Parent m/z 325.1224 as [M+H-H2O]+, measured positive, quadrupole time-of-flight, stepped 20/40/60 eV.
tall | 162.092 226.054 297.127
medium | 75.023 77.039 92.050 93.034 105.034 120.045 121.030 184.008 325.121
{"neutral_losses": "CO (carbon monoxide) to 297.127", "diagnostic_ions": "105.034 = benzoyl; 77.039 = phenyl", "formula": "C15H22N2O5S", "name": "2,2-dimethyl-3-({4-[(propan-2-yl)sulfamoyl]phenyl}formamido)propanoic acid", "smiles": "CC(C)NS(=O)(=O)c1ccc(C(=O)NCC(C)(C)C(=O)O)cc1"}
